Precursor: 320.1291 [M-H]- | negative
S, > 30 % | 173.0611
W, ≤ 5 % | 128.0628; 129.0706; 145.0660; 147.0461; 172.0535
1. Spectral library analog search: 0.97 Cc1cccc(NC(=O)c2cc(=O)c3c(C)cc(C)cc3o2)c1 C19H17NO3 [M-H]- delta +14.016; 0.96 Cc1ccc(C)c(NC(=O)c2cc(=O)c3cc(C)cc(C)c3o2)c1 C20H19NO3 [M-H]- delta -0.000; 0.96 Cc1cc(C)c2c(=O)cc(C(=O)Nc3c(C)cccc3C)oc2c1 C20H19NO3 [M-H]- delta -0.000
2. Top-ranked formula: C20H19NO3
3. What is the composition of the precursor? C20H18NO3-
4. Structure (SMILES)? Cc1ccc(C)c(NC(=O)c2cc(=O)c3c(C)cc(C)cc3o2)c1
5. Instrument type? Bruker timsTOF Pro 2
6. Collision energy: 40 eV
7. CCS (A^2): 185.6
